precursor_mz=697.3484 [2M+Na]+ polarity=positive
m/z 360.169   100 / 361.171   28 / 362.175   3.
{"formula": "C20H23N3O2", "instrument": "Bruker timsTOF Pro 2", "collision_energy": "40 eV", "ccs": "263.8"}
